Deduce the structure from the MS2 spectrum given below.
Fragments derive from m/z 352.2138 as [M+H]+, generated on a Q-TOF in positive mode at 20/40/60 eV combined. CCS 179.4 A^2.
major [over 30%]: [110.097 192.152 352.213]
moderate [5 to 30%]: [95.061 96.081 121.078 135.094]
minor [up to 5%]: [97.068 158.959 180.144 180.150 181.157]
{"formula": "C20H25N5O", "rdbe": "11", "groups": "tertiary amine; benzene ring; piperidine; imidazole", "smiles": "Cn1ccnc1CC1CCCN(CCc2nc(-c3ccccc3)no2)C1"}
